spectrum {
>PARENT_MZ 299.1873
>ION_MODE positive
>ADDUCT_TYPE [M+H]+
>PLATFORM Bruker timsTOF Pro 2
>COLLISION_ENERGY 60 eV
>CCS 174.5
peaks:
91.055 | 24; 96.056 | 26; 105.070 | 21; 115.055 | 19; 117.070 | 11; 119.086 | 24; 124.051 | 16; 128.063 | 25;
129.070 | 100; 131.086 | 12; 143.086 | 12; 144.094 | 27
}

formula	C17H22N4O
groups	amide; benzene ring; pyrrolidine
smiles	Cc1n[nH]c(CC(=O)N2CCCC2c2cccc(C)c2C)n1
